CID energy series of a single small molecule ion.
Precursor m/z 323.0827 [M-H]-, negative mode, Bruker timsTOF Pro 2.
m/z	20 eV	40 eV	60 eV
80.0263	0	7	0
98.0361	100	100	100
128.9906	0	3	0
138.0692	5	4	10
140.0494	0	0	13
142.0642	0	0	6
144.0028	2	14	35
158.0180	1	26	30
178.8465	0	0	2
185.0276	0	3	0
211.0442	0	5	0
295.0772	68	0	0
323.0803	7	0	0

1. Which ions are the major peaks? 158.0180 C7H6ClFN-; 144.0028 C6H4ClFN-; 140.0494 C10H6N-
2. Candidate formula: C13H14ClFN6O
3. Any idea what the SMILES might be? O=C(Cn1cnnn1)NC1CCN(c2ccc(Cl)c(F)c2)C1
